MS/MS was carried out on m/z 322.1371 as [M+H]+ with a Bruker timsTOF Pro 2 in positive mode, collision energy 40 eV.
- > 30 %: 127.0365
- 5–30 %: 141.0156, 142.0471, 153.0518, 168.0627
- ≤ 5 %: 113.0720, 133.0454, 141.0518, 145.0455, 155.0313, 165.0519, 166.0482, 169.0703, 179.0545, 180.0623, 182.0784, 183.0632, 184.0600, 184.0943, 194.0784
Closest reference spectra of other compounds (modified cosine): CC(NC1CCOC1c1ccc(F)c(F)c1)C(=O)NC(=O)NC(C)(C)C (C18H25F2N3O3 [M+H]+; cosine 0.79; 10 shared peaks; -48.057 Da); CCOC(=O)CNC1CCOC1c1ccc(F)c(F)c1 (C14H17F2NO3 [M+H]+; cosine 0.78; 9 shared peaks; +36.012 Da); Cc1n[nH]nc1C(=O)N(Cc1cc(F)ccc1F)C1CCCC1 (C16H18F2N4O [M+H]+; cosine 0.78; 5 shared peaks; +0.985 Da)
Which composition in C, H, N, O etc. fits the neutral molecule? C16H17F2N3O2
Candidate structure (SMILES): Fc1ccc(C2OCCC2NCc2noc(C3CC3)n2)cc1F
